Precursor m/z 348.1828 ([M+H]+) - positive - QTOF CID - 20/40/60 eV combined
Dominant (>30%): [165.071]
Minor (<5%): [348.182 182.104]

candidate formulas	C20H21N5O (+2.6 ppm), C16H29NO5S (-3.2 ppm), C20H29NS2 (+4.0 ppm), C11H27ClFN5O4 (+5.7 ppm); 38 CHNOPSFCl formulas within 10 ppm
formula	C20H21N5O
fragments	165.071 C13H9+
groups	tertiary amine; benzene ring; piperazine
smiles	O=c1nc(CN2CCN(C3c4ccccc4-c4ccccc43)CC2)[nH][nH]1
